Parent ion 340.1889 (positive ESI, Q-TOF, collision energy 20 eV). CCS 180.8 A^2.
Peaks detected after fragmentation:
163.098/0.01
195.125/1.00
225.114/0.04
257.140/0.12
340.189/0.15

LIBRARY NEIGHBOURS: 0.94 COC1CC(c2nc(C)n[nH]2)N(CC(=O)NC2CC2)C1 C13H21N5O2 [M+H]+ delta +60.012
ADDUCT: [M+H]+
NEUTRAL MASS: 339.1808
FORMULA: C17H21N7O
FRAGMENTS: 257.140 C14H17N4O+, 225.114 C13H13N4+, 195.125 C9H15N4O+
SMILES: COC1CC(c2nc(C)n[nH]2)N(Cc2ncnn2-c2ccccc2)C1
